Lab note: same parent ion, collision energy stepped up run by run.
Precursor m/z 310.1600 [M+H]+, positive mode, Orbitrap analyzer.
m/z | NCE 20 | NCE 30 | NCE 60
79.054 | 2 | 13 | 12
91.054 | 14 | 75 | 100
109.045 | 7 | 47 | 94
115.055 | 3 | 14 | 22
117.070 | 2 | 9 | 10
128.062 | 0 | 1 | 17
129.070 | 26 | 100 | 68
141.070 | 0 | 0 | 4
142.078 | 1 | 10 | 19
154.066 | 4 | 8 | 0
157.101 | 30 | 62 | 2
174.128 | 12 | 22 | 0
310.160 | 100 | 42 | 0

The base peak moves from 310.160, C20H21FNO+, at the lowest energy to 91.054, C7H7+, at the highest.
Formula	C20H20FNO
Smiles	O=C(Cc1ccc(F)cc1)N1CC2(CC(c3ccccc3)C2)C1
